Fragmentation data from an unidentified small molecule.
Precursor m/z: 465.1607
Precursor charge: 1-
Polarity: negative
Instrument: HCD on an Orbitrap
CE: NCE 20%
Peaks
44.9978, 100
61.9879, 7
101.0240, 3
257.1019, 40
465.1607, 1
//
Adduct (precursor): [M+HCOO]-
MONOISOTOPIC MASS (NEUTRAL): 420.1632
Product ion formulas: 257.1019 C12H17O6-, 101.0240 C4H5O3-, 44.9978 CHO2-
Propose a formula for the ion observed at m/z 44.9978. CHO2-
From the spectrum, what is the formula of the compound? C18H28O11
Which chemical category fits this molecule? Organooxygen compounds / Carbohydrates and carbohydrate conjugates
Putative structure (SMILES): COC(=O)C1=COC(OC2OC(CO)C(O)C(O)C2O)C2C(C)OC(OC)CC12
